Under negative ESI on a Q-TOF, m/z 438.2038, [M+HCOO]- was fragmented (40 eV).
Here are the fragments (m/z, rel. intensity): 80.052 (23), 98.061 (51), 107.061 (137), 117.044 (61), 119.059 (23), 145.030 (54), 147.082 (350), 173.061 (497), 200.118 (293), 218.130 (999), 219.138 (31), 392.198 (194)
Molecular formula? C23H27N3O3
SMILES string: NC(=O)C1CCN(c2ccccc2NC(=O)CC2CCOc3ccccc32)CC1
